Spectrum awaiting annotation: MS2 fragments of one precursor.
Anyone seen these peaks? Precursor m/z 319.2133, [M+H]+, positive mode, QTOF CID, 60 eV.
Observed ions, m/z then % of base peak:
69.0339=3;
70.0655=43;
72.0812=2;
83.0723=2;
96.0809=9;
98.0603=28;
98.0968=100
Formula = C17H26N4O2
Smiles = CN1CCCC(N2CCN(C(=O)c3ocnc3C3CC3)CC2)C1
